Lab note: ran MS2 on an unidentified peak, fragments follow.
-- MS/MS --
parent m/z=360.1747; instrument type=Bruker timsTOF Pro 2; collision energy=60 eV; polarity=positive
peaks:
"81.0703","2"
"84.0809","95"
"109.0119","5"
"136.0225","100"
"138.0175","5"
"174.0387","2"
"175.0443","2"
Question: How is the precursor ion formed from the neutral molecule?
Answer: [M+H]+
Question: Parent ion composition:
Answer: C19H26N3O2S+
Question: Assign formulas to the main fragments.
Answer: 136.0225 C7H6NS+; 84.0809 C5H10N+
Question: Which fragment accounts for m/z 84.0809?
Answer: C5H10N+
Question: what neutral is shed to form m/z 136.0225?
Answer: C12H20N2O2
Question: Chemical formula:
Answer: C19H25N3O2S
Question: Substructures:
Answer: alcohol, urea, benzene ring, piperidine, thiazole
Question: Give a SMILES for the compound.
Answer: O=C(NC1CCC(O)CC1)N1CCCCC1c1nc2ccccc2s1
Question: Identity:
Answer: 2-(1,3-benzothiazol-2-yl)-N-(4-hydroxycyclohexyl)piperidine-1-carboxamide
